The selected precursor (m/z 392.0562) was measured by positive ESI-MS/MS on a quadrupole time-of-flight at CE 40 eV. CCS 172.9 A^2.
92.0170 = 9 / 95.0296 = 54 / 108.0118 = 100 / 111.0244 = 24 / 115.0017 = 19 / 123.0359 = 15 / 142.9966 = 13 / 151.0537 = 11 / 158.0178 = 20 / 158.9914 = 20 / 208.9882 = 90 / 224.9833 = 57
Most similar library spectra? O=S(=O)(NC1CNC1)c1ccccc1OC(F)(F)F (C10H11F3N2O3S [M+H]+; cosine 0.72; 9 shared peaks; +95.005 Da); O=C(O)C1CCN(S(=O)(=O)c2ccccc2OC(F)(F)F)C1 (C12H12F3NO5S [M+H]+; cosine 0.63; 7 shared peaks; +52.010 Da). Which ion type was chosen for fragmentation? [M+H]+. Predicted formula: C11H16F3N3O5S2. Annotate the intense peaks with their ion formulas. 224.9833 C7H4F3O3S+; 151.0537 C4H11N2O2S+; 108.0118 C2H6NO2S+. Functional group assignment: sulfonamide; benzene ring; trifluoromethyl. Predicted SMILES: CN(C)S(=O)(=O)NCCNS(=O)(=O)c1ccccc1OC(F)(F)F.
